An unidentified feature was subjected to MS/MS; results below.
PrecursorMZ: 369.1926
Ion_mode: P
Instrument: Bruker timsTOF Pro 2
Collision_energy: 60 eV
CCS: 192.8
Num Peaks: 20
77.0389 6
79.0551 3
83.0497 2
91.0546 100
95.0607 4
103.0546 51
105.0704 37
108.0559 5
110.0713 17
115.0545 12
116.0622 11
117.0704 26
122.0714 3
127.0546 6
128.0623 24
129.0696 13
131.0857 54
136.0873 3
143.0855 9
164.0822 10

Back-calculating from [M+H]+, 369.1926 - 1.0073 yields a neutral mass of 368.1853 Da.
10 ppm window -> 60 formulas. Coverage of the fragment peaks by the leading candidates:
C13H24N10OS -0.6 ppm, 100%
C20H24N4O3 +1.3 ppm, 100%
C17H25FN4O4 -1.8 ppm, 100%
C15H25ClN8O +3.6 ppm, 100%
No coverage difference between C20H24N4O3 and C13H24N10OS was observed; formula = C20H24N4O3 (+1.3 ppm, RDBE 11).
Annotated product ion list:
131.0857 C10H11+, loss of C10H14N4O3
129.0696 C10H9+, loss of C10H16N4O3
128.0623 C10H8+, loss of C10H17N4O3
117.0704 C9H9+, loss of C11H16N4O3
115.0545 C9H7+, loss of C11H18N4O3
110.0713 C5H8N3+, loss of C15H17NO3
105.0704 C8H9+, loss of C12H16N4O3
103.0546 C8H7+, loss of C12H18N4O3
91.0546 C7H7+, loss of C13H18N4O3
Annotated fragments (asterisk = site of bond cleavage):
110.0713 *CN(*)c1cnn(C)c1
What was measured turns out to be C1(=O)C(NC(=O)C2(c3ccccc3)CCOCC2)CCN1c1cnn(C)c1, i.e. C20H24N4O3.
